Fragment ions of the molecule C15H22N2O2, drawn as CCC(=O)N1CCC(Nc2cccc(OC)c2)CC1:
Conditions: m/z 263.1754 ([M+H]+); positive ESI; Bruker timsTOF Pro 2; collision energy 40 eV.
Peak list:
m/z (Th)     abundance    label
140.108      6            C8H14NO+
136.076      6            C8H10NO+
124.076      7            C7H10NO+
93.058       2            C6H7N+
92.050       2            C6H6N+
86.060       5            C4H8NO+
84.081       100          C5H10N+
82.065       3            C5H8N+
Collision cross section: 161.9
